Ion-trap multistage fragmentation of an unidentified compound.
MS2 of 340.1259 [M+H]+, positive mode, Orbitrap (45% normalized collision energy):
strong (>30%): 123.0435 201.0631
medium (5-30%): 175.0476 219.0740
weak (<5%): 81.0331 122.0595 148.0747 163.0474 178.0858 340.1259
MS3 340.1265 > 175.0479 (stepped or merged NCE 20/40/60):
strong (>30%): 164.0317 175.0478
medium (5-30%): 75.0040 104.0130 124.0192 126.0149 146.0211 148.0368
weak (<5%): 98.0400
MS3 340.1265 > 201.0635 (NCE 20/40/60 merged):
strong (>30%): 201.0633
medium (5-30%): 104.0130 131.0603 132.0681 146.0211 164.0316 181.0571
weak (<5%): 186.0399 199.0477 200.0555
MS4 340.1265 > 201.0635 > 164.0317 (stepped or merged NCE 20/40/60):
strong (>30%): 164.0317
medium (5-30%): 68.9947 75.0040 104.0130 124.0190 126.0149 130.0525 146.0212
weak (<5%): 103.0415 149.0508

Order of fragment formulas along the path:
C16H17F3N3O2+ -(C9H11NO2)-> C7H6F3N2+
C16H17F3N3O2+ -(C7H9NO2)-> C9H8F3N2+ -(FH4N)-> C9H4F2N+
Q: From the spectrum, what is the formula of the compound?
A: C16H16F3N3O2
Q: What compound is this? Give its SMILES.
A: Cc1cc(C(=O)NC2CN(c3cc(C(F)(F)F)ccn3)C2)c(C)o1
